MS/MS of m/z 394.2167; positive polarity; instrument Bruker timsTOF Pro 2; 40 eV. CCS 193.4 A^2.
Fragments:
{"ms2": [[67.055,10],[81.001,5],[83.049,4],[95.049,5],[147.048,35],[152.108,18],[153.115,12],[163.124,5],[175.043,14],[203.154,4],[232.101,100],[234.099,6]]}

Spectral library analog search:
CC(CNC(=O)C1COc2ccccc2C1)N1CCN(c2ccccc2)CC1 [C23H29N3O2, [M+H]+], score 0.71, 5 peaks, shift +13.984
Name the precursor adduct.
[M+H]+
Which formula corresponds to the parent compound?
C20H31N3O3S
Give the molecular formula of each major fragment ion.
232.101 C10H18NO3S+, 152.108 C9H14NO+, 147.048 C6H11O2S+
Proposed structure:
CC(CNC(=O)CC1(CS(C)(=O)=O)CC1)N1CCN(c2ccccc2)CC1
